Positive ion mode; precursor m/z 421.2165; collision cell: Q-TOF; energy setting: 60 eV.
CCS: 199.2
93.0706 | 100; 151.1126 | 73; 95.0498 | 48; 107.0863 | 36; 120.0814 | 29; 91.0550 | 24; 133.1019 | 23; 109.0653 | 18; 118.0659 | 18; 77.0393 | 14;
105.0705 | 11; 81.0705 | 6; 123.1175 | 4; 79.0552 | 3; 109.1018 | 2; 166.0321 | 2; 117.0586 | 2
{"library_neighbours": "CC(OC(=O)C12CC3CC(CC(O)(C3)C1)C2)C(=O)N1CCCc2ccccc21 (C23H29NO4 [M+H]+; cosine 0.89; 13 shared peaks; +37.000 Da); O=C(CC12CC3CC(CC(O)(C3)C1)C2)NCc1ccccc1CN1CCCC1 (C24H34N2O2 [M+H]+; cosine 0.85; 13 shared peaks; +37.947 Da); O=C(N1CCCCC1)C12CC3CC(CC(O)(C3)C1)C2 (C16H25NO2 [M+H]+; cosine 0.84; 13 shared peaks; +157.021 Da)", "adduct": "[M+H]+", "formula": "C22H32N2O4S", "diagnostic_ions": "91.0550 = benzyl/tropylium, 77.0393 = phenyl", "smiles": "CC(C)NS(=O)(=O)Cc1ccccc1CNC(=O)C12CC3CC(CC(O)(C3)C1)C2"}
